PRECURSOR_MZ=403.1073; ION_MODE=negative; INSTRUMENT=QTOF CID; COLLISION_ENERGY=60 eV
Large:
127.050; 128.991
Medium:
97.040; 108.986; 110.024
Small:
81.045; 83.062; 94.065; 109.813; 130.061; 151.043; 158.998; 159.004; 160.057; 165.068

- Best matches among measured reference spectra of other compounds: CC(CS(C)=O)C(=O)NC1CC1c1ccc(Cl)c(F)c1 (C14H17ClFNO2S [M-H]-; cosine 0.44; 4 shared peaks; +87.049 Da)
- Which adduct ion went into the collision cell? [M+HCOO]-
- Formulas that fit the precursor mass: C16H20ClFN2O4 (-1.3 ppm), C18H19N2O4P (+2.4 ppm), C13H19F4N2O3P (+6.0 ppm), C15H20F5O2P (-8.4 ppm), C14H15N8O2P (+9.9 ppm); 105 CHNOPSFCl formulas within 10 ppm
- Give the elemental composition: C16H20ClFN2O4
- Key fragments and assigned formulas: 128.991 C6H3ClF-; 127.050 C5H7N2O2-; 110.024 C5H4NO2-; 108.986 C6H2Cl-; 97.040 C4H5N2O-
- Neutral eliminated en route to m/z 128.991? C11H18N2O6
- SMILES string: C1CC(NC(C)C(=O)NCC(=O)OC)C(c2ccc(Cl)c(F)c2)O1
- Which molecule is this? rac-methyl 2-(2-{[(2R,3S)-2-(4-chloro-3-fluorophenyl)oxolan-3-yl]amino}propanamido)acetate
